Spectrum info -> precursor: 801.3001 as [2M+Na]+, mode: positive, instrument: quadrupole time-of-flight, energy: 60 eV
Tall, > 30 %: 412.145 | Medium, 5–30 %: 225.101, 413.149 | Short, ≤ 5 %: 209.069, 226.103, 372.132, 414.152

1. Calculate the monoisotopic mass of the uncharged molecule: 389.1551
2. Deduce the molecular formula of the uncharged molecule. C20H21F2N3O3
3. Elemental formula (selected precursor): C40H42F4N6NaO6+
4. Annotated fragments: 372.132 C20H19N3NaO3+
5. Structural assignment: CC(Nc1cccc(N2CCCC2=O)c1)C(=O)Nc1ccccc1OC(F)F
